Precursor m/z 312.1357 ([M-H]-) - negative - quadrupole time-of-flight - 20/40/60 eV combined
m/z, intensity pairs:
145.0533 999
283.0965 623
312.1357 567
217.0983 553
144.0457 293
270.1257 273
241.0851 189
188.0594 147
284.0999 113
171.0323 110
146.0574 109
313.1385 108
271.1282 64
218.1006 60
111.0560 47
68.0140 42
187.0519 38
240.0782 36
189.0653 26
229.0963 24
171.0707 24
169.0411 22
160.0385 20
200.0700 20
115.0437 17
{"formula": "C17H19N3O3", "smiles": "CCOc1cccc2[nH]cc(CC(=O)NCCc3ccon3)c12"}
